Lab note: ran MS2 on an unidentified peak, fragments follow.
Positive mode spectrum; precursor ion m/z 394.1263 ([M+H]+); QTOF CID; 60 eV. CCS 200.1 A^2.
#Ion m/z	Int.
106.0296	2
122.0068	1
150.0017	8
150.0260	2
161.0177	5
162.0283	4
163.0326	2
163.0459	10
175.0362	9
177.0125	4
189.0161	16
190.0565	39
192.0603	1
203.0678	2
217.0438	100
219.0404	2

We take [M+H]+, so the intact neutral weighs 394.1263 - 1.0073 = 393.1190 Da.
Mass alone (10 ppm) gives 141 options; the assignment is C18H23N3O3S2, error +2.4 ppm, RDBE 9.
Top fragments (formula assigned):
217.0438 C11H9N2OS+, loss of C7H15NO2S
190.0565 C10H10N2S+, loss of C8H14NO3S
177.0125 C8H5N2OS+, loss of C10H19NO2S
163.0459 C9H9NS+, loss of C9H15N2O3S
161.0177 C8H5N2S+, loss of C10H19NO3S
150.0017 C7H4NOS+, loss of C11H20N2O2S
Hence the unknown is c12cc(NC(=O)C3CCCN3S(=O)(=O)CCC)ccc1nc(C1CC1)s2, corresponding to C18H23N3O3S2.
